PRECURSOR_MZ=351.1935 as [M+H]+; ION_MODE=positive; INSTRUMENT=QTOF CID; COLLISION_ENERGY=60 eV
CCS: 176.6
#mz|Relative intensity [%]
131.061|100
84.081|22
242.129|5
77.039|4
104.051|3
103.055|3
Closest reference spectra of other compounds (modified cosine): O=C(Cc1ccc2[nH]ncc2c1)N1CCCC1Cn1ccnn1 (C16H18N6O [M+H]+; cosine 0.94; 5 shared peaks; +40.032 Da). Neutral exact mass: 350.1855. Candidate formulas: C19H22N6O (+2.0 ppm), C18H27ClN4O (-3.2 ppm), C11H26F4N6S (-3.9 ppm), C21H31ClS (+7.8 ppm); 42 CHNOPSFCl formulas within 10 ppm. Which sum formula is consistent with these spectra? C19H22N6O. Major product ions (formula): 242.129 C14H16N3O+, 131.061 C8H7N2+, 104.051 C7H6N+, 84.081 C5H10N+, 77.039 C6H5+. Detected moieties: amide, benzene ring, pyrrolidine, pyrazole. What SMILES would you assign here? O=C(Cc1ccc2[nH]ncc2c1)N1CCCC1Cn1cc(C2CC2)nn1.
